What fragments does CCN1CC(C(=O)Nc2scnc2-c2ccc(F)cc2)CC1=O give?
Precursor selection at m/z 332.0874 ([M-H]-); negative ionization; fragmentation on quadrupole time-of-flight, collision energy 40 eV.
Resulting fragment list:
m/z  Intensity  ion
193.0242  100  C9H6FN2S-
159.0364  54
192.0167  45  C9H5FN2S-
332.0890  34  C16H15FN3O2S-
166.0135  19
165.0051  9
126.0566  7  C6H8NO2-
172.0433  5
CCS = 177.2
